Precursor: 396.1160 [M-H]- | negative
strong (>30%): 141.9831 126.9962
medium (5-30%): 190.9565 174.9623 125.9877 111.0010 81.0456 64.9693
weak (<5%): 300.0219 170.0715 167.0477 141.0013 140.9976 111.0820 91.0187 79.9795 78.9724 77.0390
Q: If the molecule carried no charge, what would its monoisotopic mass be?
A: 397.1227
Q: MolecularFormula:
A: C18H24ClN3O3S
Q: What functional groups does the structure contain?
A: sulfonamide, benzene ring, imidazole, aryl chloride
Q: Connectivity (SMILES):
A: Cn1cncc1CNS(=O)(=O)c1cc(Cl)ccc1OCC1CCCCC1
Q: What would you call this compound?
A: 5-chloro-2-(cyclohexylmethoxy)-N-[(1-methyl-1H-imidazol-5-yl)methyl]benzene-1-sulfonamide
Q: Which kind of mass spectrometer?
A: Bruker timsTOF Pro 2
Q: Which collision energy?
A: 60 eV
Q: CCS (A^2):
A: 191.9
